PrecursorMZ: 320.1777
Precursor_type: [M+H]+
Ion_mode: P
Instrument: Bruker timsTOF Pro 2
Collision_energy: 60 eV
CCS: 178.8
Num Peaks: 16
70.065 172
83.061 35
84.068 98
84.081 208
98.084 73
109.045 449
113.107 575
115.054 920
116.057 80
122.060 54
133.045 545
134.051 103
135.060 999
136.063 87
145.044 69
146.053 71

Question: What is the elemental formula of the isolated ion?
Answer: C17H23FN3O2+
Question: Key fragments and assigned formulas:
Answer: 135.060 C9H8F+; 133.045 C9H6F+; 115.054 C9H7+; 113.107 C6H13N2+; 109.045 C7H6F+
Question: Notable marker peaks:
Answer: 109.045 = fluorobenzyl
Question: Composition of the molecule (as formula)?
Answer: C17H22FN3O2
Question: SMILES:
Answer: CC(C(N)=O)N1CCN(C(=O)CC=Cc2cccc(F)c2)CC1
